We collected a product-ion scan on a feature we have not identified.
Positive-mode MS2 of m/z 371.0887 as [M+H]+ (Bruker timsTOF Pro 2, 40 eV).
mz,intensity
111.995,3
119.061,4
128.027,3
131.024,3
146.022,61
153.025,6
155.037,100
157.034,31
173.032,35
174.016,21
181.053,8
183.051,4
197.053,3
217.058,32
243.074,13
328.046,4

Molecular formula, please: C16H14ClF3N4O. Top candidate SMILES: C1CN(C(=O)c2ncccc2C(F)(F)F)CCN1c1ncccc1Cl. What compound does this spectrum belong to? 1-(3-chloropyridin-2-yl)-4-[3-(trifluoromethyl)pyridine-2-carbonyl]piperazine.
